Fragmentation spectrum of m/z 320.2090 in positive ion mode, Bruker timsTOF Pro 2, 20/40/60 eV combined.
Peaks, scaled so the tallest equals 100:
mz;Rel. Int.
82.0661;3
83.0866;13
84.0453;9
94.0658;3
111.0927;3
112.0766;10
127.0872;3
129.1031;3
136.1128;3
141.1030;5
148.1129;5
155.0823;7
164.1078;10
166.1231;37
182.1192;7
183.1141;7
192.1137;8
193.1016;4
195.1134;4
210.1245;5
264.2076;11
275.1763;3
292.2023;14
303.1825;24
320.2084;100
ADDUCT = [M+H]+
CANDIDATE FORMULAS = C16H25N5O2 (+2.8 ppm), C13H29N5O2S (-7.7 ppm), C11H23F2N9 (-8.5 ppm); 12 CHNOPSFCl formulas within 10 ppm
FORMULA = C16H25N5O2
PRECURSOR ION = C16H26N5O2+
NEUTRAL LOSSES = H3N (ammonia) to 303.1825
GROUPS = amide, pyrrolidine
NAME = 2-{1-[1-(cyclopentylmethyl)-5-methyl-1H-1,2,3-triazole-4-carbonyl]pyrrolidin-3-yl}acetamide
SMILES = n1nc(C(=O)N2CCC(CC(N)=O)C2)c(C)n1CC1CCCC1
